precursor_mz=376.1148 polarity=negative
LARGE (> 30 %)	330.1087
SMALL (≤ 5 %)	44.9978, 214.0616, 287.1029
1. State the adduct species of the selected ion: [M+HCOO]-
2. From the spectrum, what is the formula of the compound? C16H17N3O5
3. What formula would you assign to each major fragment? 330.1087 C16H16N3O5-; 287.1029 C15H15N2O4-
4. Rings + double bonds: 10
5. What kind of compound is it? Nucleosides, nucleotides, and analogues > Pyrimidine nucleosides > Pyrimidine 2-deoxyribonucleosides
6. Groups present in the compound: amide; alcohol; benzene ring; pyrimidine
7. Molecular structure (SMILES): O=C(Nc1ccn(C2CC(O)C(CO)O2)c(=O)n1)c1ccccc1
8. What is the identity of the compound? N4-Benzoyl-2'-deoxycytidine
9. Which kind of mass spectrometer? Orbitrap ID-X
10. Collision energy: NCE 15
